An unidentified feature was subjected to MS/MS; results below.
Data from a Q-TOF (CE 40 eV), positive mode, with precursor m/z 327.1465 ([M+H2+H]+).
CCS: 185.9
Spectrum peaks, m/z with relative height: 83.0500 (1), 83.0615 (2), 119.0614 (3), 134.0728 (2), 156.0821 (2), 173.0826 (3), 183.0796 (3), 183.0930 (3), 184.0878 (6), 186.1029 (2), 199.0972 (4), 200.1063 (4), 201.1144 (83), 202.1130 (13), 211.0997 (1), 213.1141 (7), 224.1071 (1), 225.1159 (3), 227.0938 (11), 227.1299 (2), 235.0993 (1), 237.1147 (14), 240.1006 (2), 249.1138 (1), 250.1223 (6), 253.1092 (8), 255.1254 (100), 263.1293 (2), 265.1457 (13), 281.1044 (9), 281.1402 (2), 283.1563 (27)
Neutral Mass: 324.1241
Formula: C16H21ClN2O3
Groups: amide; lactam; methoxy; benzene ring; aryl chloride
Smiles: COC1CCCCN(CC(=O)NCc2ccccc2Cl)C1=O
